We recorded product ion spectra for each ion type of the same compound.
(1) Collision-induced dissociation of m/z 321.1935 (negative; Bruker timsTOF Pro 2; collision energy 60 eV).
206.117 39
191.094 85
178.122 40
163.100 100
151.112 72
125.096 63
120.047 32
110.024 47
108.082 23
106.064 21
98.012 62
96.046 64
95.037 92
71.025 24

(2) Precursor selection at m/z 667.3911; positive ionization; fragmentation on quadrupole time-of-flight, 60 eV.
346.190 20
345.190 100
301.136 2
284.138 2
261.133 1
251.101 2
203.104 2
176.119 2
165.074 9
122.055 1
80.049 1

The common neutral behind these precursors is 322.2008 from 321.1935 as [M-H]-; 322.2009 from 667.3911 as [2M+Na]+.
Question: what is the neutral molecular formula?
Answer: C16H26N4O3
Question: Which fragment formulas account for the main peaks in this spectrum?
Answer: from the [M-H]- precursor, 191.094 C9H11N4O-; 163.100 C8H11N4-; 151.112 C10H15O-; 96.046 C5H6NO-; 95.037 C3H3N4-
Question: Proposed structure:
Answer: CN(C)c1noc(CNC(=O)C2CC(O)(C3CCCCC3)C2)n1
